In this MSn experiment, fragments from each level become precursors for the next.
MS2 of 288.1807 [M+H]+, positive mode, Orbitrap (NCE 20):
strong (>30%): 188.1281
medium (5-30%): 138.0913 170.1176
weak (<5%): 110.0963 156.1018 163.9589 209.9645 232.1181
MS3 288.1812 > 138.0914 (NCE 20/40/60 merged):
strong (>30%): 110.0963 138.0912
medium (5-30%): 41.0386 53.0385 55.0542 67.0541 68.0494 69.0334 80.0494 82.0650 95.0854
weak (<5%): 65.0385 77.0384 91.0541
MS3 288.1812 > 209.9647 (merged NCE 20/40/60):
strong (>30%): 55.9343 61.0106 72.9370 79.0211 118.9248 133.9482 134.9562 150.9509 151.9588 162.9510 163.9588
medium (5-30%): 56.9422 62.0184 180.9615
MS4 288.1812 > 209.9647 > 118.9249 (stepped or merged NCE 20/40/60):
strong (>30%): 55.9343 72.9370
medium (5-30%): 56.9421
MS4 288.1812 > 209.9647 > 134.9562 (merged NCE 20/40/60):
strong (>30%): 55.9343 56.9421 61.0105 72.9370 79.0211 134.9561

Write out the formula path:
C14H26NO5+ -(C6H14O4)-> C8H12NO+
Formula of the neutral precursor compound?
C14H25NO5
Proposed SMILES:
COC(=O)C(C)C(O)C1CCCN1C(=O)OC(C)(C)C
Name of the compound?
N-Boc-dolaproine-methyl
